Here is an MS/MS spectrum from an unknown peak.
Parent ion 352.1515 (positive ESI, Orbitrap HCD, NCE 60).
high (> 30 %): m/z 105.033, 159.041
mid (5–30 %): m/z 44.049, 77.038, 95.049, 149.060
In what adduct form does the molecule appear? [M+H]+. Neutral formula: C19H20F3NO2. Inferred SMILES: CC(Cc1cccc(C(F)(F)F)c1)NCCOC(=O)c1ccccc1. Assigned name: benfluorex.
